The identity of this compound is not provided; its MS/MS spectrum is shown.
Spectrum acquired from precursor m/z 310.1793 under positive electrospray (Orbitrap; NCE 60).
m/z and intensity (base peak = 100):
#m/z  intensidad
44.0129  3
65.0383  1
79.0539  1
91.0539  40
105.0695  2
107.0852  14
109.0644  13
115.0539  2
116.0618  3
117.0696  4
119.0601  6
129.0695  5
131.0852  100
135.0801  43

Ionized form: [M+H]+
Molecular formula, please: C20H23NO2
Resolved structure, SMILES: Cc1cccc(OC(C)C(=O)NC2CCCc3ccccc32)c1
